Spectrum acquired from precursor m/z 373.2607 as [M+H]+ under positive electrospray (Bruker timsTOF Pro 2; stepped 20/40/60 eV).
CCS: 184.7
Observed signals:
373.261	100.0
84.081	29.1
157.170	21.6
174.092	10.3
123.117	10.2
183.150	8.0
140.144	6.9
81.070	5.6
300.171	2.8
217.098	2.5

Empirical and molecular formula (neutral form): C21H32N4O2
Structural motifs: amide; secondary amine; urea; benzene ring; piperidine
Structure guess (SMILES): CC1(C)CC(NC(=O)NCc2cccc(NC(=O)C3CC3)c2)CC(C)(C)N1
